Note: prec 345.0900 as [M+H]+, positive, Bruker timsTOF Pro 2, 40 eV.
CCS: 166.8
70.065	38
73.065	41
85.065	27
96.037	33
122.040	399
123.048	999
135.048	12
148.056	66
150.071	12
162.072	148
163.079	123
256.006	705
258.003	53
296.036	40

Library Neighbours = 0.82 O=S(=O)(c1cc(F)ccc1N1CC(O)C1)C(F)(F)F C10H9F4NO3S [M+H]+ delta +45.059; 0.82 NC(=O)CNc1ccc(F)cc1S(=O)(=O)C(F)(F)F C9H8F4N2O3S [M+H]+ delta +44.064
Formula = C12H16F4N2O3S
Precursor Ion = C12H17F4N2O3S+
Fragments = 256.006 C8H6F4NO2S+, 162.072 C10H9FN+, 122.040 C7H5FN+
Smiles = COCC(C)(N)CNc1ccc(F)cc1S(=O)(=O)C(F)(F)F
Name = N1-(4-fluoro-2-trifluoromethanesulfonylphenyl)-3-methoxy-2-methylpropane-1,2-diamine
